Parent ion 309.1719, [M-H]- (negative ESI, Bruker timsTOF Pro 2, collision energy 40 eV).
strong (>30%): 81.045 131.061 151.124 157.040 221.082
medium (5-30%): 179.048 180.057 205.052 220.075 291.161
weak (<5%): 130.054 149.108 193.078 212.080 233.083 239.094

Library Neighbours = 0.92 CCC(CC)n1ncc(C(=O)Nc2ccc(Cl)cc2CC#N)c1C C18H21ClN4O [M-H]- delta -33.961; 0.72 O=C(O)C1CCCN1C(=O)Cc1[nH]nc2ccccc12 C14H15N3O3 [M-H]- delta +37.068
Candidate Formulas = C18H22N4O (-0.6 ppm), C8H23FN10S (-6.5 ppm), C10H23FN6O4 (+8.7 ppm); 22 CHNOPSFCl formulas within 10 ppm
Formula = C18H22N4O
Precursor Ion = C18H21N4O-
Fragments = 157.040 C9H5N2O-, 151.124 C9H15N2-, 131.061 C8H7N2-
Smiles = CCC(CC)n1ncc(C(=O)Nc2ccccc2CC#N)c1C
Name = N-[2-(cyanomethyl)phenyl]-5-methyl-1-(pentan-3-yl)-1H-pyrazole-4-carboxamide
